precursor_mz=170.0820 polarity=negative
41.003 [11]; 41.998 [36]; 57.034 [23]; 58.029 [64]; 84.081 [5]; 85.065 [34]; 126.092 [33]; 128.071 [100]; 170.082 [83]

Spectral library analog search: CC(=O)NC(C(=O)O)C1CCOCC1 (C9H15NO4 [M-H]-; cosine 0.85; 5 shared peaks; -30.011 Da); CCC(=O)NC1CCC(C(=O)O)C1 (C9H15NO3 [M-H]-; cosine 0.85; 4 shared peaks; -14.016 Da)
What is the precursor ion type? [M-H]-
Composition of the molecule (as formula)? C8H13NO3
MS2 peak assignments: 128.071 C6H10NO2-; 126.092 C7H12NO-; 85.065 C5H9O-; 58.029 C2H4NO-; 41.998 CNO-
Identify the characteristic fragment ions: 41.998 = cyanate
Can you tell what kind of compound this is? Carboxylic acids and derivatives
Top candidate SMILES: CC(=O)NC(C)(C(=O)O)C1CC1
Structure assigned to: 2-cyclopropyl-2-acetamidopropanoic acid
Which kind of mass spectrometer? Orbitrap ID-X
Energy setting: merged NCE 20/30/60
